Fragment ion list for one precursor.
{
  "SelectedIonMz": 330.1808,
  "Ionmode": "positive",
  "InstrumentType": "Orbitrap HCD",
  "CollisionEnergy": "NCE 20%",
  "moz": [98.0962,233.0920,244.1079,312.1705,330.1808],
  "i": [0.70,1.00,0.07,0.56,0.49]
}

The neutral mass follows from [M+H]+ as 330.1808 - 1.0073 = 329.1735 Da.
With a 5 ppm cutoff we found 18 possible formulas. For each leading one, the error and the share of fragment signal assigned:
C10H27N5O5S +0.7 ppm, 100%
C18H23N3O3 -1.3 ppm, 100%
C13H24ClN7O +1.3 ppm, 100%
C12H24N7O2P +1.9 ppm, 100%
Candidate C18H23N3O3 preferred (-1.3 ppm, RDBE 9); candidates such as C10H27N5O5S achieve the same coverage only with more heteroatom kinds.
Diagnostic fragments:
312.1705 C18H22N3O2+, loss of water (H2O)
244.1079 C13H14N3O2+, loss of C5H10O
98.0962 C6H12N+, loss of C12H12N2O3
Annotation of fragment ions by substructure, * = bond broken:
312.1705 *CC1(C)CCCN1C(=O)c1cn(-c2cc(C)ccc2OC)cn1
244.1079 *CN(*)C(=O)c1cn(-c2cc(C)ccc2OC)cn1
98.0962 *CC1(C)CCCN1*
Everything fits COc1ccc(C)cc1-n1cnc(C(=O)N2CCCC2(C)CO)c1, a C18H23N3O3 molecule.
